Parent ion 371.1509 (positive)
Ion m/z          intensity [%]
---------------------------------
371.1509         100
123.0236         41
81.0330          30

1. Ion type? [M+Na]+
2. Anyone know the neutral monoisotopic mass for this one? 348.1620
3. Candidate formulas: C17H24N4O2S (-0.9 ppm), C11H23F3N4O5 (-1.1 ppm), C12H25ClN8S (+1.5 ppm), C14H22F2N4O4 (+2.2 ppm), C12H27F3N4S2 (-3.6 ppm); 27 CHNOPSFCl formulas within 5 ppm
4. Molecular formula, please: C17H24N4O2S
5. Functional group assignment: sulfonamide; pyridine; pyrazole
6. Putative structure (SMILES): CCCCS(=O)(=O)NCCn1nc(-c2ccccn2)cc1C1CC1
7. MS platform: Orbitrap ID-X
8. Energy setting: 45% (normalized)
